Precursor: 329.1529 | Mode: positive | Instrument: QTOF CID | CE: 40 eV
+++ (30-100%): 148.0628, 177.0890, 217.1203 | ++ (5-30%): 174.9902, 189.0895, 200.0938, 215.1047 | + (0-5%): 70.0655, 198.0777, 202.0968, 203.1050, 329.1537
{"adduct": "[M+H]+", "formula": "C16H17FN6O", "smiles": "Cn1ncc2c(N)nc(N3CCC(Oc4cccc(F)c4)C3)nc21"}
